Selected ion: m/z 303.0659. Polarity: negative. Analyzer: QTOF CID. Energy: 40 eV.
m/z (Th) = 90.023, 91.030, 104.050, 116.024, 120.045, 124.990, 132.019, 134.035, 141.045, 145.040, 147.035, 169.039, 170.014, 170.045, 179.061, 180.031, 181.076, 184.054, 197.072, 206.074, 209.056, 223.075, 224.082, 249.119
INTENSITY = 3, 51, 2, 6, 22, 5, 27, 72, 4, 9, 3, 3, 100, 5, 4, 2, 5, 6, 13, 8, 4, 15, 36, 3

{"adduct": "[M-H]-", "formula": "C14H13ClN4O2", "smiles": "NC(=O)c1cccc(CNc2ncc(C(N)=O)cc2Cl)c1"}
